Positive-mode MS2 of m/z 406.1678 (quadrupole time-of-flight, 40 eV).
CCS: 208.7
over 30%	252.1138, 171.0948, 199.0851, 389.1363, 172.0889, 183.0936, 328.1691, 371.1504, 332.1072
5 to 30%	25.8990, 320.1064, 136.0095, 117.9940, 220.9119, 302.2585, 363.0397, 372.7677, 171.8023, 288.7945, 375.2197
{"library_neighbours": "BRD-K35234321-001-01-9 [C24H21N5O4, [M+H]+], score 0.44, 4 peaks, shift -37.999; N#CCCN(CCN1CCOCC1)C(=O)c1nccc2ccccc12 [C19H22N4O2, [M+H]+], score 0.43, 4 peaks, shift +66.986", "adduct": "[M+H]+", "formula": "C22H20FN5O2", "precursor_ion": "C22H21FN5O2+", "fragments": "389.1363 C22H18FN4O2+, 199.0851 C12H11N2O+", "groups": "amide, nitrile, benzene ring, pyrazole, aryl fluoride", "smiles": "Cc1ccc(-c2nn(CCC#N)cc2C(=O)Nc2ccc(F)c(C(N)=O)c2)cc1C"}
